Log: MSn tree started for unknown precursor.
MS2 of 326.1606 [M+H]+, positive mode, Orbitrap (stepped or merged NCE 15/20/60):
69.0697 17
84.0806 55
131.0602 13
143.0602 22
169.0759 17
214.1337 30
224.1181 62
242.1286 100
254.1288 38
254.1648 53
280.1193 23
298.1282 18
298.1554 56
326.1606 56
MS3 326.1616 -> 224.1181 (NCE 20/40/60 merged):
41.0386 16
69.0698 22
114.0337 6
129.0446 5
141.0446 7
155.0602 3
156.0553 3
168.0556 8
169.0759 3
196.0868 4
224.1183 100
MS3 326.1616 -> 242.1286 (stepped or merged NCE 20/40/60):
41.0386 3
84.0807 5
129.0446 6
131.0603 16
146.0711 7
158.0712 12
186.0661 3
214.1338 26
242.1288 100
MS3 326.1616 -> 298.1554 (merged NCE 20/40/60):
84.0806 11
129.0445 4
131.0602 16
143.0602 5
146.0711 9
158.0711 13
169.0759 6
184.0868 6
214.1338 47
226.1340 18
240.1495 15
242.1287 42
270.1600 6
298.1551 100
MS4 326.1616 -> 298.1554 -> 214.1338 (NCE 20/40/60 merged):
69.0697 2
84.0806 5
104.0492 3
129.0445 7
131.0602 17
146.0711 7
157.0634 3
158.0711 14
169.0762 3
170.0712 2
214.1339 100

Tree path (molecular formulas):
C17H20N5O2+ -(N2)-> C17H20N3O2+
{"formula": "C17H19N5O2", "smiles": "CCOC(=O)c1nnn2c1nc(N1CCCCC1)c1ccccc12", "name": "ethyl 5-piperidino[1,2,3]triazolo[1,5-a]quinazoline-3-carboxylate"}
